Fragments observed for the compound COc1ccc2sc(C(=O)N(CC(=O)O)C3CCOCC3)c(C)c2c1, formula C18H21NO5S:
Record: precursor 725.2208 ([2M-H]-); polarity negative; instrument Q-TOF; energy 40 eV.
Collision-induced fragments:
    362.1069, int 100 C18H20NO5S-
    318.1181, int 83 C17H20NO3S-
    191.0530, int 23
    177.0386, int 10 C10H9OS-
    176.0311, int 3 C10H8OS-
